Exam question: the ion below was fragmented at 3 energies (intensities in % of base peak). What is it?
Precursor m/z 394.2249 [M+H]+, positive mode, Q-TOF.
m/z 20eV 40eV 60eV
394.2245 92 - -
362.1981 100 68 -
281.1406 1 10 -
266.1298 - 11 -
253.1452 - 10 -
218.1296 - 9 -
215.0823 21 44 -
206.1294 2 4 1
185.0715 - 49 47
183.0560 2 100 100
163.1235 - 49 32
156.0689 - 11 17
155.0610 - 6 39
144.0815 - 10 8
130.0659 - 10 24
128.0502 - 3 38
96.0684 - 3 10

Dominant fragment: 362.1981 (C21H24N5O+) at low energy, 183.0560 (C11H7N2O+) at high energy.
{"fragments": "362.1981 C21H24N5O+, 266.1298 C16H16N3O+, 215.0823 C12H11N2O2+, 185.0715 C11H9N2O+, 183.0560 C11H7N2O+, 163.1235 C10H15N2+, 156.0689 C10H8N2+, 155.0610 C10H7N2+", "formula": "C22H27N5O2", "smiles": "COCc1c(C(=O)N2CCC(Cc3nccn3C)CC2)cnn1-c1ccccc1"}
